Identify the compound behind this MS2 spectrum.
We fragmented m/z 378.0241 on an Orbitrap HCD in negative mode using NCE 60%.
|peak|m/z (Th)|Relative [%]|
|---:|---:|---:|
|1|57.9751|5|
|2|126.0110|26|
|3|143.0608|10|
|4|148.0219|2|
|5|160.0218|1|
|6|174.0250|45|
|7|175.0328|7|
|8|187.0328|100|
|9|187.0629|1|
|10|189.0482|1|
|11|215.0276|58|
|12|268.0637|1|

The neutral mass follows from [M+Cl]- as 378.0241 - 34.9694 = 343.0547 Da.
Mass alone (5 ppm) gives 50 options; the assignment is C17H14ClN3OS, error +0.3 ppm, RDBE 12.
My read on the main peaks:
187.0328 C10H7N2S-, loss of C7H7Cl2NO
175.0328 C9H7N2S-, loss of C8H7Cl2NO
174.0250 C9H6N2S-, loss of C8H8Cl2NO
143.0608 C9H7N2-, loss of C8H7Cl2NOS
126.0110 C6H5ClN-, loss of C11H9ClN2OS
Putative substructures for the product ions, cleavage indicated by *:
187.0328 *CSc1ncc(-c2ccccc2)[nH]1
175.0328 *Sc1ncc(-c2ccccc2)[nH]1
174.0250 *Sc1ncc(-c2ccccc2)[nH]1
143.0608 *c1ncc(-c2ccccc2)[nH]1
Correct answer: O=C(CSc1ncc(-c2ccccc2)[nH]1)Nc1cccc(Cl)c1 with formula C17H14ClN3OS
